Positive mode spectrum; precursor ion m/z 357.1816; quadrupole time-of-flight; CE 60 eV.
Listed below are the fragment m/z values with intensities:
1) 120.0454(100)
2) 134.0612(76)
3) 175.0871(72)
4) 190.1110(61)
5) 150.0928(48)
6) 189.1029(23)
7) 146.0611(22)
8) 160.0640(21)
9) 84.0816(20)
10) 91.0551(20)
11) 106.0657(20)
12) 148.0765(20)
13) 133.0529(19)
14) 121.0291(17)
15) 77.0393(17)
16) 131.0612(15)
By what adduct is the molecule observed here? [M+H]+. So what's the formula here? C20H24N2O4. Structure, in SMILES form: COc1ccccc1N1CCN(CCOc2ccccc2C(=O)O)CC1.
